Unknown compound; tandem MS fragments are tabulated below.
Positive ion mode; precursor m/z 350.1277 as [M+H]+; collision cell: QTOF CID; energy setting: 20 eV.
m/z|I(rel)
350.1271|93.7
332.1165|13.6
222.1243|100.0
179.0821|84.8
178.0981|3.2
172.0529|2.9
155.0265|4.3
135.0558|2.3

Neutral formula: C17H20ClN3O3. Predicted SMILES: CC1Cc2c(C(=O)NCCOc3ccccc3Cl)n[nH]c2C(C)O1.
